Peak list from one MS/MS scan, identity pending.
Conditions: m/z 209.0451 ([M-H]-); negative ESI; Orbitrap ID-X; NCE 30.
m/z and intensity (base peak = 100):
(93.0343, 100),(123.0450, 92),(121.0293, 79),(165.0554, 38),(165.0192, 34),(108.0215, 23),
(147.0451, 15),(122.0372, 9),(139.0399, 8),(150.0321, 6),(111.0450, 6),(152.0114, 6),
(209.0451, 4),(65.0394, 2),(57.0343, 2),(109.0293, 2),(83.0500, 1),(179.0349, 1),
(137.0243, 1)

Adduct [M-H]- -> M = 209.0451 + 1.0073 = 210.0524 Da
5 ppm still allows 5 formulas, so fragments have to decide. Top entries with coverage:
C8H12F2O2S -1.1 ppm, 78%
C10H10O5 -2.1 ppm, 100%
C11H11FOS +4.3 ppm, 25%
Peak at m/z 147.0451: consistent with C9H7O2- from C10H10O5, impossible for C8H12F2O2S.
Top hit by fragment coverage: C10H10O5 [-2.1 ppm, RDBE 6]
Assigned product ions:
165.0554 C9H9O3-, loss of carbon dioxide (CO2)
165.0192 C8H5O4-, loss of C2H4O
147.0451 C9H7O2-, loss of CH2O3
139.0399 C7H7O3-, loss of C3H2O2
123.0450 C7H7O2-, loss of C3H2O3
122.0372 C7H6O2-, loss of C3H3O3
121.0293 C7H5O2-, loss of C3H4O3
108.0215 C6H4O2-, loss of C4H5O3
93.0343 C6H5O-, loss of C4H4O4
Which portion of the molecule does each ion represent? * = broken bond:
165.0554 *c1c(O)ccc(O)c1C(O)C(*)C
165.0192 *C(=O)c1c(O)ccc(O)c1C(*)O
139.0399 *c1c(O)ccc(O)c1C(*)O
108.0215 *c1c(O)ccc(O)c1*
Identified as CC1OC(=O)c2c(O)ccc(O)c2C1O (molecular formula C10H10O5).
